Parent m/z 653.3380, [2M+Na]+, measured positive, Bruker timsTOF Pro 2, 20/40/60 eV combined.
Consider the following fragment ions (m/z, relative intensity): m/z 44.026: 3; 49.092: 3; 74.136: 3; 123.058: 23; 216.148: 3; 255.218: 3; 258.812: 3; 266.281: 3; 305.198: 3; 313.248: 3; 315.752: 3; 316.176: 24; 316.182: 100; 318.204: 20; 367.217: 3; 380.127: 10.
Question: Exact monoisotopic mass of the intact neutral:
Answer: 315.1747
Question: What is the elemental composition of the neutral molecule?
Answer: C18H22FN3O
Question: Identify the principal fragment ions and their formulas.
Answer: 216.148 C11H19N3Na+
Question: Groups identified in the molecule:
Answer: amide, benzene ring, pyrrolidine, pyrazole, aryl fluoride
Question: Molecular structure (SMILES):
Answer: CCc1cc(C(=O)N2CCCC2(C)Cc2cccc(F)c2)[nH]n1
Question: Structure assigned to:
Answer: 3-ethyl-5-{2-[(3-fluorophenyl)methyl]-2-methylpyrrolidine-1-carbonyl}-1H-pyrazole
